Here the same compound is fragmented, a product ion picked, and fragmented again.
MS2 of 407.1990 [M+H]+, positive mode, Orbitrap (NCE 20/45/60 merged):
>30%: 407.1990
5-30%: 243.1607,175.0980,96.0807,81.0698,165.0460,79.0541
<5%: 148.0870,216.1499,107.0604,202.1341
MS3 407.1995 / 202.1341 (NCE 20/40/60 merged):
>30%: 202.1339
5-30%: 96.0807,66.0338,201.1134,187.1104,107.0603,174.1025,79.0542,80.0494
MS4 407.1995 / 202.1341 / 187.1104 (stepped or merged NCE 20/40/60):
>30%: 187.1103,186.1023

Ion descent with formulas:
C22H24FN6O+, minus C10H8FN3O gives C12H16N3+, minus CH3 gives C11H13N3+
Question: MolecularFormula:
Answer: C22H23FN6O
Question: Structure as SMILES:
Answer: Cc1cc(N2CCC(Cn3cnc4cc(F)ccc4c3=O)CC2)n2nc(C)cc2n1
